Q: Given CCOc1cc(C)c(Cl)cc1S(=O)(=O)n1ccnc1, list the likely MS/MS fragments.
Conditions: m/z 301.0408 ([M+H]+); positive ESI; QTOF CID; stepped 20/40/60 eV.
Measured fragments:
(77.039 20) [C6H5+];(97.011 16);(99.000 11);(112.008 18);(160.983 32) [C6H6ClOS+];(188.978 100) [C7H6ClO2S+]
